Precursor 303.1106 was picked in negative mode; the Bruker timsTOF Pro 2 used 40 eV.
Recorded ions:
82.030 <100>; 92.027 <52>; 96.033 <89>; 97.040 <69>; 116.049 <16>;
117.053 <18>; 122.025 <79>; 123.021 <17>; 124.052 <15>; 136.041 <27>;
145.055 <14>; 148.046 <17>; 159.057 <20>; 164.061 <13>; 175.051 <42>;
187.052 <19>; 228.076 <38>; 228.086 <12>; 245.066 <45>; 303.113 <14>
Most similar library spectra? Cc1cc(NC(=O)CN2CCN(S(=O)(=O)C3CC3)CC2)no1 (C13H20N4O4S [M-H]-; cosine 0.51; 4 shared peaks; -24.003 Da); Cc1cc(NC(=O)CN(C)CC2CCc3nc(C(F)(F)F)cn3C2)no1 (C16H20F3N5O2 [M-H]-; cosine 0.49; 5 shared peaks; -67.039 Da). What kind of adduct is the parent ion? [M-H]-. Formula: C14H16N4O4. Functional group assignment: nitro, urea, benzene ring. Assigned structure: Cc1cc(NC(=O)N(C)C(C)c2cccc([N+](=O)[O-])c2)no1.
